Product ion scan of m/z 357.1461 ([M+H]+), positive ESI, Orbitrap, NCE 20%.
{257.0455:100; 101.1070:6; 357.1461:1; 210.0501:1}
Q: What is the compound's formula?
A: C20H24N2S2
Q: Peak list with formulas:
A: 257.0455 C15H13S2+, 101.1070 C5H13N2+
Q: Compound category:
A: Organoheterocyclic compounds > Benzothiepins > Dibenzothiepins
Q: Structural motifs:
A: tertiary amine; thioether; benzene ring; piperazine
Q: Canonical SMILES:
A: CSc1ccc2c(c1)C(N1CCN(C)CC1)Cc1ccccc1S2
